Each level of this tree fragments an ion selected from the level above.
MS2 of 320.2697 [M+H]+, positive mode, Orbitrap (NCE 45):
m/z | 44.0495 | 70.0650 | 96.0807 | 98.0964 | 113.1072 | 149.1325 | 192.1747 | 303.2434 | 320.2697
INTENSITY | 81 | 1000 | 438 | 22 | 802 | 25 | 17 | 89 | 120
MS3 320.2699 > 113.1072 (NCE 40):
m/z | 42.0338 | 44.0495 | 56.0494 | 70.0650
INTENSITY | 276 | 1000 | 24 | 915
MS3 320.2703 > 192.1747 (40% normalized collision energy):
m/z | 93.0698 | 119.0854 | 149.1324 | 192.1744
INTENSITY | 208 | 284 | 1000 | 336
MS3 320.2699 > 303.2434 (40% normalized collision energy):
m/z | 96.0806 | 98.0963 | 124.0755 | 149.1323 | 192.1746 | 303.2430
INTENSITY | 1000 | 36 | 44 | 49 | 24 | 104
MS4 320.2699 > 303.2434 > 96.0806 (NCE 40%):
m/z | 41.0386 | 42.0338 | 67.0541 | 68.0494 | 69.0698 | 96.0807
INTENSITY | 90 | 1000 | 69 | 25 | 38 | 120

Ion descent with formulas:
C19H34N3O+ -(C13H21NO)-> C6H13N2+
C19H34N3O+ -(C6H12N2O)-> C13H22N+
C19H34N3O+ -(H3N)-> C19H31N2O+ -(C13H21NO)-> C6H10N+
FORMULA: C19H33N3O
SMILES: CN(CC12CC3CC(CC(C3)C1)C2)C(=O)CN1CCC(N)CC1
